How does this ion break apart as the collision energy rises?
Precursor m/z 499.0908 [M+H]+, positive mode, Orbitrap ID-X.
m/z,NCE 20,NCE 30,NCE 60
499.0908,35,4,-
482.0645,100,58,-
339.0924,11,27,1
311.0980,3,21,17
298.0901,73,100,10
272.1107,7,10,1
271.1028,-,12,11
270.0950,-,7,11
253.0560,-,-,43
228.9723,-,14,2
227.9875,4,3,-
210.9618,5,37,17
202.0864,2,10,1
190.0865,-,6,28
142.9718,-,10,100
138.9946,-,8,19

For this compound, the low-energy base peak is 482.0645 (C25H21ClNO3S2+) and the high-energy base peak is 142.9718 (C6H4ClS+).
1. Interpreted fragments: 482.0645 C25H21ClNO3S2+, 298.0901 C17H16NO2S+, 272.1107 C16H18NOS+, 270.0950 C16H16NOS+, 210.9618 C9H4ClO2S+, 202.0864 C12H12NO2+, 142.9718 C6H4ClS+
2. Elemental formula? C25H23ClN2O3S2
3. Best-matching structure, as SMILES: O=C1CC(c2ccc(N3CCOCC3)cc2)(c2ccsc2)NC(=O)C1Sc1ccccc1Cl
